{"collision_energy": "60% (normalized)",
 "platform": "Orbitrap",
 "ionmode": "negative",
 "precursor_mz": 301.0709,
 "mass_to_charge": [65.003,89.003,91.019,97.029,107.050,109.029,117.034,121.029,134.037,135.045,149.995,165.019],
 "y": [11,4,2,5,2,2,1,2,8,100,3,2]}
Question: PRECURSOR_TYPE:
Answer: [M-H]-
Question: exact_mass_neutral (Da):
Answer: 302.0790
Question: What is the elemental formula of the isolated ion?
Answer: C16H13O6-
Question: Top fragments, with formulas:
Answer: 135.045 C8H7O2-; 134.037 C8H6O2-; 97.029 C5H5O2-
Question: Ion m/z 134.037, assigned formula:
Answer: C8H6O2-
Question: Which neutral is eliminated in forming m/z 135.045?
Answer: C8H6O4
Question: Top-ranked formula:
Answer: C16H14O6
Question: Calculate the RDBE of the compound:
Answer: 10
Question: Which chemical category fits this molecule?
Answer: O-methylated flavonoids
Question: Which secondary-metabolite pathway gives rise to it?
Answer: Shikimates and Phenylpropanoids; Flavonoids; Flavanones
Question: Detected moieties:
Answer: ketone, phenol, methoxy, benzene ring
Question: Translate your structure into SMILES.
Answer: COc1cc(O)c2c(c1)OC(c1cc(O)cc(O)c1)CC2=O
Question: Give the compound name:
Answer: Blumeatin
